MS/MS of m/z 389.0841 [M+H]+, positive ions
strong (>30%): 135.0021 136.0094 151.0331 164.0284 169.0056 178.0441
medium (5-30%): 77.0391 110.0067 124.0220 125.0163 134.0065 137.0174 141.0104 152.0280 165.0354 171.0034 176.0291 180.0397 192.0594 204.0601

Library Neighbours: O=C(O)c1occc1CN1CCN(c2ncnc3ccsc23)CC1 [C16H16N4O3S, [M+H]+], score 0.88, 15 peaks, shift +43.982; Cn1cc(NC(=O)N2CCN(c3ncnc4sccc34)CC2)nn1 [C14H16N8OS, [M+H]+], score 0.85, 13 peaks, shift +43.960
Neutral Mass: 388.0761
Formula: C18H17ClN4O2S
Diagnostic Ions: 77.0391 = phenyl
Groups: carboxylic acid, tertiary amine, benzene ring, piperazine, thiophene, pyrimidine, aryl chloride
Smiles: O=C(O)c1ccc(Cl)c(CN2CCN(c3ncnc4sccc34)CC2)c1
Instrument: Bruker timsTOF Pro 2
Collision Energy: 60 eV
Ccs: 188.8
